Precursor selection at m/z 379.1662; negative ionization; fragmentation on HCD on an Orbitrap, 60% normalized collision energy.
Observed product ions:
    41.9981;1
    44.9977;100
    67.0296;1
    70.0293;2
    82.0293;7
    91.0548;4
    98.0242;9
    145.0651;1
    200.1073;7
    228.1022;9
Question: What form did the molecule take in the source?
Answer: [M+HCOO]-
Question: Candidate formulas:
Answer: C21H22N2O2 (-0.4 ppm), C13H26N4O4S (+1.6 ppm), C14H22N8S (-2.4 ppm); 20 CHNOPSFCl formulas within 5 ppm
Question: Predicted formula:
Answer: C21H22N2O2
Question: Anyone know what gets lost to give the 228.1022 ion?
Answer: C8H9NO2
Question: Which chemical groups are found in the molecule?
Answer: amide, lactam, benzene ring
Question: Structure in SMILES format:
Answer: O=C(NCC1CC1c1ccccc1)C1CC(=O)N(c2ccccc2)C1
